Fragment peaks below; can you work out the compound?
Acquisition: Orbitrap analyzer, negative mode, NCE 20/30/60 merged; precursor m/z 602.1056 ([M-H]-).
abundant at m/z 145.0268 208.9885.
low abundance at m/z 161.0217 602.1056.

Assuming [M-H]-, what neutral mass results? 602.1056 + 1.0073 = 603.1129 Da.
Of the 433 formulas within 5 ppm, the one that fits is C27H23F6NO6S (-3.6 ppm, RDBE 14).
Observed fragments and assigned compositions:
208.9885 C7H4F3O2S-, loss of C20H18F3NO4
145.0268 C7H4F3-, loss of C20H18F3NO6S
Parts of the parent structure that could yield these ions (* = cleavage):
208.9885 *S(=O)(=O)c1cccc(C(F)(F)F)c1
145.0268 *c1cccc(C(F)(F)F)c1
The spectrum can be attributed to Cintirorgon, C27H23F6NO6S, CC(C)(CC1CN(S(=O)(=O)c2cccc(C(F)(F)F)c2)c2cc(-c3cc(F)cc(OC(F)F)c3)ccc2O1)C(=O)O.
